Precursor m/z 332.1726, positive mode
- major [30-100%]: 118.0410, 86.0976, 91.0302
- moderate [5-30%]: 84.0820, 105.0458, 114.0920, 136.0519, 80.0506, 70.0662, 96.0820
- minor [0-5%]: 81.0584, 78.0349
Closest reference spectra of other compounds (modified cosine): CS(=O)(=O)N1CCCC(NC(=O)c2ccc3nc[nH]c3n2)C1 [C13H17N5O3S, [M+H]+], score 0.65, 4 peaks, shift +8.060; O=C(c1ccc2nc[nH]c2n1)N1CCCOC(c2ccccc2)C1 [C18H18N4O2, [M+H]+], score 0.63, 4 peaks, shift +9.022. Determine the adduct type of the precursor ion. [M+H]+. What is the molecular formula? C16H21N5O3. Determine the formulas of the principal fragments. 118.0410 C6H4N3+; 105.0458 C6H5N2+; 91.0302 C5H3N2+; 86.0976 C5H12N+; 84.0820 C5H10N+. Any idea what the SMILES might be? CC1CN(C)CC(c2nc(-c3ccc(C(=O)N(C)C)nc3)no2)O1. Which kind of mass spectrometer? Bruker timsTOF Pro 2. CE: 60 eV. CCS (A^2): 197.1.
